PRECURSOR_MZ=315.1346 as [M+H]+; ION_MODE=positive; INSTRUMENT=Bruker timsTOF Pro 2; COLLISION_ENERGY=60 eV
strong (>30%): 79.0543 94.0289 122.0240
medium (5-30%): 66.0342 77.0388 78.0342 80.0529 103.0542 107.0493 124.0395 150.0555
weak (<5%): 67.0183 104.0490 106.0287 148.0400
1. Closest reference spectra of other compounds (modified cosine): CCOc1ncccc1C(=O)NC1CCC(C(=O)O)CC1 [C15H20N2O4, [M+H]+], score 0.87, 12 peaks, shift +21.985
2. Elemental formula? C17H18N2O4
3. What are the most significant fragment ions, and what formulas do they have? 122.0240 C6H4NO2+, 107.0493 C7H7O+, 94.0289 C5H4NO+, 79.0543 C6H7+, 77.0388 C6H5+
4. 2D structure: CCOc1ncccc1C(=O)NC(CC(=O)O)c1ccccc1
5. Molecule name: 3-[(2-ethoxypyridin-3-yl)formamido]-3-phenylpropanoic acid
